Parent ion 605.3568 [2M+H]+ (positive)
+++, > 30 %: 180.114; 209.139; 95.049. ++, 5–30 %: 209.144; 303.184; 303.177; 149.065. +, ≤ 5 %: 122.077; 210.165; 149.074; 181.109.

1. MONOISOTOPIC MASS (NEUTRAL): 302.1743
2. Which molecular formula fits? C16H22N4O2
3. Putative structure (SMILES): Cc1ccc(CNCC2CC(=O)N(C)C2c2cnn(C)c2)o1
4. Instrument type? Bruker timsTOF Pro 2
5. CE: 20/40/60 eV combined
6. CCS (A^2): 252.3
